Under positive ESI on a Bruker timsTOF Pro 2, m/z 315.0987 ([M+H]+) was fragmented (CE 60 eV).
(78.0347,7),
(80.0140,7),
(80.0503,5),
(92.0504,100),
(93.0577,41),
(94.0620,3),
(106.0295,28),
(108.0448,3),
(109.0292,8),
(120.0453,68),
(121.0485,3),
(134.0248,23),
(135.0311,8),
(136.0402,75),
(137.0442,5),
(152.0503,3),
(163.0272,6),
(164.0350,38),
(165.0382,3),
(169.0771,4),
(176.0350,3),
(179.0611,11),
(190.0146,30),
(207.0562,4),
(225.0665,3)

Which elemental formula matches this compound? C16H14N2O5. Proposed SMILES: COC(=O)c1cc2c(cc1NC(=O)Cc1cccnc1)OCO2.
